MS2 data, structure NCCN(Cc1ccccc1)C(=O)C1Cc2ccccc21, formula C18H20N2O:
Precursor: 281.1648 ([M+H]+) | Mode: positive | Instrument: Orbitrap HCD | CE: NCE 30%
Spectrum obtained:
s [over 30%] at m/z 91.0539 134.0962 148.0756 174.0914.
m [5 to 30%] at m/z 103.0539 129.0696 131.0489 144.0806 146.0963.
w [up to 5%] at m/z 105.0696 156.0807 263.1546.
